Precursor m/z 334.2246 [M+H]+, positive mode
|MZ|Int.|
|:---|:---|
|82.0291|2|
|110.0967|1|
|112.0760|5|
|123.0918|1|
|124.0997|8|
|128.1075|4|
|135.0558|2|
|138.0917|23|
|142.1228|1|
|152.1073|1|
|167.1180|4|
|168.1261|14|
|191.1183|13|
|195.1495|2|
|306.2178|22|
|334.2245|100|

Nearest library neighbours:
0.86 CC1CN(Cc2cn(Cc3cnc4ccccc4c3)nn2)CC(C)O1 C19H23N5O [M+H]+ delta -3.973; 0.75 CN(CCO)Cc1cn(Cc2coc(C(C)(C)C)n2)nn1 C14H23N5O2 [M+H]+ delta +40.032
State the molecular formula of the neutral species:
C17H27N5O2
Annotate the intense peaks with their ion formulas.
138.0917 C8H12NO+; 128.1075 C7H14NO+; 112.0760 C6H10NO+
Structure, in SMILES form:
C1C(C)OC(C)CN1Cc1cn(Cc2coc(C(C)(C)C)n2)nn1
Name:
(2R,6S)-4-({1-[(2-tert-butyl-1,3-oxazol-4-yl)methyl]-1H-1,2,3-triazol-4-yl}methyl)-2,6-dimethylmorpholine
MS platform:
Bruker timsTOF Pro 2
CE:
20 eV
CCS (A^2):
191.8
